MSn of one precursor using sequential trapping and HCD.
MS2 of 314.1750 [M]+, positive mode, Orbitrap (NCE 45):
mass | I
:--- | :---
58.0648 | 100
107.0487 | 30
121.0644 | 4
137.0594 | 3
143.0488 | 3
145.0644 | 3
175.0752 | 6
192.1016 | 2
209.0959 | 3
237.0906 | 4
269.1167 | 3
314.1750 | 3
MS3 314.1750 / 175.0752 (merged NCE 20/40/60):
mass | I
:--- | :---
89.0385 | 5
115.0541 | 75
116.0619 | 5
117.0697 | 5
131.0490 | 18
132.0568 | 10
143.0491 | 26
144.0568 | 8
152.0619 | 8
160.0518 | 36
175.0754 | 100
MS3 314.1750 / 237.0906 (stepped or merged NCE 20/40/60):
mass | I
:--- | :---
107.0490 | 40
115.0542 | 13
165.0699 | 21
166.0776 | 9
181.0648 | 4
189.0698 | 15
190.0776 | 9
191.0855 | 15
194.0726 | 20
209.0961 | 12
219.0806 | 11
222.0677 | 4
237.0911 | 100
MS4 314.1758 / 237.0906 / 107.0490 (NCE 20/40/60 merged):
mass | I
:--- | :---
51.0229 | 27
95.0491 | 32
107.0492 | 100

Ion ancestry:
C19H24NO3+, minus C8H13NO gives C11H11O2+
C19H24NO3+, minus C3H11NO gives C16H13O2+, minus C9H6O gives C7H7O+
Identify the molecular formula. C19H24NO3+
Which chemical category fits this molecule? Organoheterocyclic compounds > Isoquinolines and derivatives
Name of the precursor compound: Magnocurarine
Annotated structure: COc1cc2c(cc1O)C(Cc1ccc(O)cc1)[N+](C)(C)CC2
Occurrence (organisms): Lindera megaphylla, Lindera angustifolia
